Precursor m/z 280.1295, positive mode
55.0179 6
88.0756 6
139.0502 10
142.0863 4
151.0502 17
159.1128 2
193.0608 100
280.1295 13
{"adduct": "[M+H]+", "candidate_formulas": "C13H17N3O4 (+1.1 ppm), C11H19F2N3OS (+1.9 ppm), C14H13N7 (-3.7 ppm); 8 CHNOPSFCl formulas within 5 ppm", "formula": "C13H17N3O4", "smiles": "O=C(NCCC(=O)N1CCOCC1)c1ncccc1O", "instrument": "Orbitrap ID-X", "collision_energy": "NCE 20"}
